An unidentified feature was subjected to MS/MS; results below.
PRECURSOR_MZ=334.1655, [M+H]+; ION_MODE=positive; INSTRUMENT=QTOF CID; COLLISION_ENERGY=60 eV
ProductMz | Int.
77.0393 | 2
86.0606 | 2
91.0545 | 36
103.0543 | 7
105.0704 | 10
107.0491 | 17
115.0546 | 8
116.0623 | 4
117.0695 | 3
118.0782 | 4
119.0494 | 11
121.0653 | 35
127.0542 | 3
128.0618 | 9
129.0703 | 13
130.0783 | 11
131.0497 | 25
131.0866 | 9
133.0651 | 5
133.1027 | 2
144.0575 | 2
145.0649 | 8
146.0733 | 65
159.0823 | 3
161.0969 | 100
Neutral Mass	333.1576
Precursor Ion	C18H24NO5+
Formula	C18H23NO5
Groups	carboxylic acid, amide, methoxy, benzene ring, morpholine
Smiles	COc1ccc2c(c1)CCCC2CC(=O)N1CCOC(C(=O)O)C1
